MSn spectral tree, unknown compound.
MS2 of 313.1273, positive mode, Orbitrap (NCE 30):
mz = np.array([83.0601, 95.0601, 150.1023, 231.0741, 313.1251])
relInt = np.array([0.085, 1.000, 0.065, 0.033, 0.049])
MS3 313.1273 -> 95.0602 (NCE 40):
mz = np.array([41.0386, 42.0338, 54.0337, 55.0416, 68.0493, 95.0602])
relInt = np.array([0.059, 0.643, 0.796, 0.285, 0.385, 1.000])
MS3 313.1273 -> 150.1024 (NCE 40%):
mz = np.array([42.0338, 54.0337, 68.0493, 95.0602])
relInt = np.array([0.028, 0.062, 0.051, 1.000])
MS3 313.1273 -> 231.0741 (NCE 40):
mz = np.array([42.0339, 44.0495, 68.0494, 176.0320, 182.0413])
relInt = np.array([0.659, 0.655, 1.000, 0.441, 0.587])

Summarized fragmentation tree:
C14H16F3N4O+ -(C9H9F3N2O)-> C5H7N2+
C14H16F3N4O+ -(C6H4F3NO)-> C8H12N3+
C14H16F3N4O+ -(C4H6N2)-> C10H10F3N2O+
Q: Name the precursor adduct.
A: [M+H]+
Q: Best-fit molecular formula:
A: C14H15F3N4O
Q: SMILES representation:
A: Cn1cncc1CN1CC(Oc2ccnc(C(F)(F)F)c2)C1
Q: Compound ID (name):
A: 4-({1-[(1-methyl-1H-imidazol-5-yl)methyl]azetidin-3-yl}oxy)-2-(trifluoromethyl)pyridine
